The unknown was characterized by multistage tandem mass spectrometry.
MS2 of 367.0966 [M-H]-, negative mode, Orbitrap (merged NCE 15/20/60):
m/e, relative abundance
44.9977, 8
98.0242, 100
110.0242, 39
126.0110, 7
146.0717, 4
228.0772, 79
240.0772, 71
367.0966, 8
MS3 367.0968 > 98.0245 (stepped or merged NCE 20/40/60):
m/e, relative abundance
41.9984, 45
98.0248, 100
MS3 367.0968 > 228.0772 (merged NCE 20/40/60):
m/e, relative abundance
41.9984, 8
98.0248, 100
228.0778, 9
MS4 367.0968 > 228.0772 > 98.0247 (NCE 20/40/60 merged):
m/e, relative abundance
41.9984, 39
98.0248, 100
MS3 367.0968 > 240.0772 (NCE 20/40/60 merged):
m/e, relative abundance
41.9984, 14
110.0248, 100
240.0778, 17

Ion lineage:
C19H16ClN4O2- -(C15H12ClN3)-> C4H4NO2-
C19H16ClN4O2- -(C7H6ClN)-> C12H10N3O2- -(C8H6N2)-> C4H4NO2-
C19H16ClN4O2- -(C6H6ClN)-> C13H10N3O2-
Predicted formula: C19H17ClN4O2. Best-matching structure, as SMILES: O=C(NCc1nc2ccccc2[nH]1)C1CC(=O)N(c2ccc(Cl)cc2)C1.
